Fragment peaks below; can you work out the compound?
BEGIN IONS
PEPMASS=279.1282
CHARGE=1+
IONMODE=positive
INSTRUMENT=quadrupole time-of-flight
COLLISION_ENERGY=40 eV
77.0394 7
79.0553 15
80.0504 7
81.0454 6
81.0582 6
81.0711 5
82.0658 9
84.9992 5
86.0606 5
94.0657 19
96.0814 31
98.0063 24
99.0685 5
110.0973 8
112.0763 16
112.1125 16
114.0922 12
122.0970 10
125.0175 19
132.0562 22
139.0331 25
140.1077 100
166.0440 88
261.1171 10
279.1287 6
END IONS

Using [M+H]+, the arithmetic 279.1282 - 1.0073 gives 278.1209 Da for M.
Even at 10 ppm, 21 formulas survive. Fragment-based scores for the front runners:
C13H18N4OS +2.8 ppm, 100%
C12H20ClFN2O2 +4.3 ppm, 88%
C11H20FN2O3P +4.9 ppm, 89%
The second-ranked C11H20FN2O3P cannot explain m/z 98.0063, whereas C13H18N4OS assigns it as C4H4NS+.
The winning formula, C13H18N4OS, shows a +2.8 ppm deviation and RDBE 7.
Fragment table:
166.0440 C7H8N3S+, loss of C6H11NO
140.1077 C8H14NO+, loss of C5H5N3S
139.0331 C6H7N2S+, loss of C7H12N2O
125.0175 C5H5N2S+, loss of C8H14N2O
112.1125 C7H14N+, loss of C6H5N3OS
112.0763 C6H10NO+, loss of C7H9N3S
98.0063 C4H4NS+, loss of C9H15N3O
96.0814 C6H10N+, loss of C7H9N3OS
94.0657 C6H8N+, loss of C7H11N3OS
Matched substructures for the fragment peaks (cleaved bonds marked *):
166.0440 *CCNc1snc(C)c1C#N
140.1077 *CCN1CC2CCC(C1)O2
139.0331 *CCNc1snc(C)c1*
125.0175 *c1snc(C)c1C#N
Best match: Cc1nsc(NCCN2CC3CCC(C2)O3)c1C#N [C13H18N4OS]
Alternative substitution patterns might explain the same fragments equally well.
